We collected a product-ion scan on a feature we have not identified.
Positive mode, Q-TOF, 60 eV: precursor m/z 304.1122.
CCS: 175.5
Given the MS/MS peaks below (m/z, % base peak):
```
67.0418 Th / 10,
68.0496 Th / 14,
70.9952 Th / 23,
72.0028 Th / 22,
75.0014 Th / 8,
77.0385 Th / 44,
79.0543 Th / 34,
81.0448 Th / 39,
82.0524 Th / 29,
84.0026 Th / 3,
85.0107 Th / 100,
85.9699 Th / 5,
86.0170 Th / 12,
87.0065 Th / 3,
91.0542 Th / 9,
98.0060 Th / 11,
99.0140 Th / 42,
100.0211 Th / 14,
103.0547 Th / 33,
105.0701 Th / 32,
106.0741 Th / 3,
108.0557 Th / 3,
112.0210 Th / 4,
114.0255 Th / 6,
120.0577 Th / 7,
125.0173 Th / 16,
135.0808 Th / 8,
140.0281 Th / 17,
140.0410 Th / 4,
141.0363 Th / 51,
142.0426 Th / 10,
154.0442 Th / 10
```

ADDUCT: [M+H]+
PRECURSOR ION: C15H18N3O2S+
FRAGMENTS: 103.0547 C8H7+; 79.0543 C6H7+; 77.0385 C6H5+
DIAGNOSTIC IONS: 91.0542 = benzyl/tropylium; 77.0385 = phenyl
FORMULA: C15H17N3O2S
GROUPS: amide; benzene ring
SMILES: C1CC1c1nnc(NC(=O)COc2ccccc2CC)s1
